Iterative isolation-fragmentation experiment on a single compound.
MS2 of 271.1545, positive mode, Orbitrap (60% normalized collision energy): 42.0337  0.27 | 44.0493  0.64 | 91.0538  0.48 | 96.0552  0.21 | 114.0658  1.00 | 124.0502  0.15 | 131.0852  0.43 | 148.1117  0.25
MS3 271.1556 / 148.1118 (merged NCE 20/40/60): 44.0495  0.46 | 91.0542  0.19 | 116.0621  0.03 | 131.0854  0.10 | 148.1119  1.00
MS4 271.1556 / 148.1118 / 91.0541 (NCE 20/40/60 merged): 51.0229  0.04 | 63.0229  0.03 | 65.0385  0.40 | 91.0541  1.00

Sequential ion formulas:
C15H19N4O+, minus C5H5N3O gives C10H14N+, minus C3H7N gives C7H7+
What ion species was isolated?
[M+H]+
Assigned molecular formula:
C15H18N4O
Output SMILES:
Cc1nc(CC(=O)N2Cc3ccccc3CC2C)n[nH]1
